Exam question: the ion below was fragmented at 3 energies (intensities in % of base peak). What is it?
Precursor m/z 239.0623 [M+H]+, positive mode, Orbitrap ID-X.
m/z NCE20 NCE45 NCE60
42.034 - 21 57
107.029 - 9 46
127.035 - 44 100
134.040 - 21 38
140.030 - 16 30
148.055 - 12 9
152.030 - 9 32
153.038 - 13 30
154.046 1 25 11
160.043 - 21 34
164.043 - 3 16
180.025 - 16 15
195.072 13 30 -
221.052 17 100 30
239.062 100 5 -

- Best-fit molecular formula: C11H8F2N2O2
- Translate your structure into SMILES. Cn1cc(C(=O)O)c(-c2ccc(F)cc2F)n1
